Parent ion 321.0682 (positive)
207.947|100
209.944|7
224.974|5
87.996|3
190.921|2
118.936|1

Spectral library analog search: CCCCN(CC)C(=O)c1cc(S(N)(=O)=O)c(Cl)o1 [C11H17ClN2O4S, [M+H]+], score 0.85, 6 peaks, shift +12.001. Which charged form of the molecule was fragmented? [M+H]+. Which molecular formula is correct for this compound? C12H17ClN2O4S. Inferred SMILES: CCC1C(C)CCN1C(=O)c1cc(S(N)(=O)=O)c(Cl)o1. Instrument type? Bruker timsTOF Pro 2. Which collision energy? 40 eV. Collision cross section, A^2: 174.1.
